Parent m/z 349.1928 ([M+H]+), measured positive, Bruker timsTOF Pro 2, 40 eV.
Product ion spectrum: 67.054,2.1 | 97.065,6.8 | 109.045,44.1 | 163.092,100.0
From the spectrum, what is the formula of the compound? C19H25FN2O3
Best-matching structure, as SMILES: C1CC(CNC(=O)C2(c3ccc(F)cc3)CCCC2)(C(N)=O)CCO1
